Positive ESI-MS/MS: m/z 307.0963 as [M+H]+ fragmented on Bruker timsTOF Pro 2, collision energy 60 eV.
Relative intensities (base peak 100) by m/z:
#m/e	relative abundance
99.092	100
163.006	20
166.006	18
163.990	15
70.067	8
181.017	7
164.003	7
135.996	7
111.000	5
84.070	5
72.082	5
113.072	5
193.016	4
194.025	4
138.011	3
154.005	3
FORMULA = C14H15ClN4O2
SMILES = CN1CCN(Cc2nc3ccc(Cl)cc3c(=O)[nH]2)CC1=O
